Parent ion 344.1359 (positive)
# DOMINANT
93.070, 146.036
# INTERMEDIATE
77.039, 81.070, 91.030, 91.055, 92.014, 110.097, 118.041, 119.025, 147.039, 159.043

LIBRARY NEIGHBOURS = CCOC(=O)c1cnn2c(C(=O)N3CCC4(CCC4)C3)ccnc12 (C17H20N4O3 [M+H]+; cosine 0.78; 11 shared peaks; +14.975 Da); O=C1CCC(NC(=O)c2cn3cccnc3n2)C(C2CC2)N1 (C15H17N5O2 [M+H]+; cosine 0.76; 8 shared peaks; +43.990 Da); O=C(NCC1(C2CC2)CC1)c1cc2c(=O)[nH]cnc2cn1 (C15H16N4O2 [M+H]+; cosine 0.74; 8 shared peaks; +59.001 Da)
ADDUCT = [M+H]+
CANDIDATE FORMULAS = C16H17N5O4 (+1.7 ppm), C14H22FN5S2 (-4.2 ppm), C15H28Cl2FNS (-5.0 ppm); 55 CHNOPSFCl formulas within 10 ppm
FORMULA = C16H17N5O4
GROUPS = carboxylic acid, amide, pyrrolidine, pyrazole, pyrimidine
SMILES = NC(=O)c1cnn2c(C(=O)N3CC4CCCC4(C(=O)O)C3)ccnc12
INSTRUMENT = Bruker timsTOF Pro 2
COLLISION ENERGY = 60 eV
CCS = 181.3
